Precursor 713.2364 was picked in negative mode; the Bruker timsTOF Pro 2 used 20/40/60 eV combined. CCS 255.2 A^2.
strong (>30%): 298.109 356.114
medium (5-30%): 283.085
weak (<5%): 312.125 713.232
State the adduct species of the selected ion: [2M-H]-
Identify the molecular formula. C19H19NO6
Precursor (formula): C38H37N2O12-
Which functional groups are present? carboxylic acid, amide, methoxy, benzene ring
Enter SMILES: COc1ccc(C(=O)NC2COc3ccccc3C2)cc1OCC(=O)O
Proposed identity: 2-{5-[(3,4-dihydro-2H-1-benzopyran-3-yl)carbamoyl]-2-methoxyphenoxy}acetic acid
